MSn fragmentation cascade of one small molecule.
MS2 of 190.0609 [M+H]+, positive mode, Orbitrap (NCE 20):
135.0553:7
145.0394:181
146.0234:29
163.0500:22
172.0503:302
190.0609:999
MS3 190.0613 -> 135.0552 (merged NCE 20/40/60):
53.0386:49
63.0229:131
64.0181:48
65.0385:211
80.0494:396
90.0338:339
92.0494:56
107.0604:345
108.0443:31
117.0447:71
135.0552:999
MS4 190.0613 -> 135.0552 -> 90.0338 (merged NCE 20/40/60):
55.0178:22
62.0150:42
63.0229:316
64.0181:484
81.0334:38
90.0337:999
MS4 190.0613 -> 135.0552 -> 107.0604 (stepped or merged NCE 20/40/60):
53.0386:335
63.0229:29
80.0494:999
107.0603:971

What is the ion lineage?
C9H8N3O2+ -(C2HNO)-> C7H7N2O+ -(CH3NO)-> C6H4N+
C9H8N3O2+ -(C2HNO)-> C7H7N2O+ -(CO)-> C6H7N2+
{"formula": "C9H7N3O2", "smiles": "O=C(O)c1ccccc1-n1cncn1"}
